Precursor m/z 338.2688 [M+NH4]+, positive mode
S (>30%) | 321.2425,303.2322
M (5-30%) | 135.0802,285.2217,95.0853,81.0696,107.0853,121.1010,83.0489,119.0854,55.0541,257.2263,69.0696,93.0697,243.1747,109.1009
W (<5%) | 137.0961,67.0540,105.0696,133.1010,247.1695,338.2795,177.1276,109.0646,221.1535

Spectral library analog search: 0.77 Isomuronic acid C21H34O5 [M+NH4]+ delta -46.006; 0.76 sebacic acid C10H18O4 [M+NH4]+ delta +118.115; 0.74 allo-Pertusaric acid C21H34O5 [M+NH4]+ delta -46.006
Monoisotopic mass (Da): 320.2351
Proposed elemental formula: C20H32O3
Which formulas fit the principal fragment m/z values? 321.2425 C20H33O3+, 303.2322 C20H31O2+, 285.2217 C20H29O+, 135.0802 C9H11O+, 121.1010 C9H13+, 107.0853 C8H11+, 95.0853 C7H11+, 81.0696 C6H9+
Class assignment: Lipids and lipid-like molecules > Prenol lipids > Diterpenoids
Translate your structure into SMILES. CC1=CC(=O)CC2C1(C)CCC(C)C2(C)CCC(C)CC(=O)O
Can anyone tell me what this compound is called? DITERPENE DERIV 329
Family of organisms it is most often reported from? Asteraceae
Instrument: Orbitrap ID-X
Energy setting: merged NCE 20/30/60
